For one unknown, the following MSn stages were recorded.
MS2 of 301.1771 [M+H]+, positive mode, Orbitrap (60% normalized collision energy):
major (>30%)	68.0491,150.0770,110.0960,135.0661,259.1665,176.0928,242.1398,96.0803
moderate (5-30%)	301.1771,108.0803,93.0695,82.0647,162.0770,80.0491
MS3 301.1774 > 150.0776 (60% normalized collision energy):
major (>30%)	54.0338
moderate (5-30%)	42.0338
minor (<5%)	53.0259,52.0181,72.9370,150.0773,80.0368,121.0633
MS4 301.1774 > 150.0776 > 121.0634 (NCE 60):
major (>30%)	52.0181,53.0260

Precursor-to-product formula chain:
C15H21N6O+ -(C9H13NO)-> C6H8N5+ -(HN2)-> C6H7N3+
1. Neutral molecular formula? C15H20N6O
2. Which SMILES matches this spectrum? CC(=O)N1CC2CC(C)N(c3ccc4nnc(C)n4n3)C2C1
